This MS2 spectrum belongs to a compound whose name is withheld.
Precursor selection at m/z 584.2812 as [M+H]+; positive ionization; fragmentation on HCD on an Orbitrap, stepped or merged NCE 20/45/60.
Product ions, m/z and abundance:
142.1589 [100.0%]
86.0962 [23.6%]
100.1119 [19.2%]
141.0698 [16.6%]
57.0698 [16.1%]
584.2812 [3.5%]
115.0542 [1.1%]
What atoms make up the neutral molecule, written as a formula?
C33H43Cl2N3O2
Structure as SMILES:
C1CN(C(=O)CN(CC(C)C)CC(C)C)CCN1CC(OCc1ccc2ccccc2c1)c1ccc(Cl)cc1Cl
